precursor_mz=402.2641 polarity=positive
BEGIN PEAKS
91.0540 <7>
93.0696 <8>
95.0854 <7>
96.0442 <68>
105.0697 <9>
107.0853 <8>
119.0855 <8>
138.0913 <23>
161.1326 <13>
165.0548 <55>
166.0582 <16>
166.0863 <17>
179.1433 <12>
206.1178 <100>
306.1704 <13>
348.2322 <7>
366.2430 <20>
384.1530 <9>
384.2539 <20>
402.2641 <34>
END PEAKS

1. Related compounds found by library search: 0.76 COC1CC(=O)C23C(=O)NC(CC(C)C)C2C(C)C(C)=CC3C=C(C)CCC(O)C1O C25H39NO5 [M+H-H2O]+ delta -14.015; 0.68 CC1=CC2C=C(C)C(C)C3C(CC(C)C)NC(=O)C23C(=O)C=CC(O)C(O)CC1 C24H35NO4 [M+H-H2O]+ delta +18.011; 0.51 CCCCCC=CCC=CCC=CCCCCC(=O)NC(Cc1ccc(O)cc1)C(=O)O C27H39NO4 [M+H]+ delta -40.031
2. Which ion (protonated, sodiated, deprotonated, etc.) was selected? [M+H-H2O]+
3. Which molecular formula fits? C24H37NO5
4. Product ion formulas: 384.2539 C24H34NO3+, 366.2430 C24H32NO2+, 348.2322 C24H30NO+, 306.1704 C17H24NO4+, 107.0853 C8H11+, 96.0442 C5H6NO+
5. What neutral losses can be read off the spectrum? H2O (water) to 384.2539; H4O2 (two waters) to 366.2430
6. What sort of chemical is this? Alkaloids and derivatives > Cytochalasans > Aspochalasins
7. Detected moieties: lactam; ketone; alcohol
8. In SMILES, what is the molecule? CC1=CC2C=C(C)C(C)C3C(CC(C)C)NC(=O)C23C(=O)CC(O)C(O)C(O)CC1
9. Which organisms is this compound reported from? Aspergillus flavipes, Ericameria laricifolia
10. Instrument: Orbitrap ID-X
11. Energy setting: NCE 15/20/60 merged
